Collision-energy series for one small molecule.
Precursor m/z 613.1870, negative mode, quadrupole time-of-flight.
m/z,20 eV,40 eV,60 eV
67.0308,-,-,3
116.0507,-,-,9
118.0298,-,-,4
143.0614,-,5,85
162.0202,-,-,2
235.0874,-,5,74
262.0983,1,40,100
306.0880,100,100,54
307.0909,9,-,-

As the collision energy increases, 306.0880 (C17H12N3O3-) gives way to 262.0983 (C16H12N3O-) as the dominant ion.
1. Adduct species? [2M-H]-
2. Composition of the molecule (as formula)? C17H13N3O3
3. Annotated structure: O=C(O)c1cccc(NC(=O)c2cccc(-n3cccn3)c2)c1
4. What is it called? 3-[3-(1H-pyrazol-1-yl)benzamido]benzoic acid
